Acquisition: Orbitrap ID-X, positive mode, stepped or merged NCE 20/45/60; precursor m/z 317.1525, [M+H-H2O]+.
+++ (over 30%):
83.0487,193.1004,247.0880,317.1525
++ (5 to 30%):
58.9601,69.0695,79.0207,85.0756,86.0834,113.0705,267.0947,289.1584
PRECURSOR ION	C14H25N2O4S+
FORMULA	C14H26N2O5S
RDBE	3
GROUPS	carboxylic acid; amide; sulfonamide; piperazine
SMILES	CCCS(=O)(=O)N1CCN(C(=O)CC(C)(C)CC(=O)O)CC1
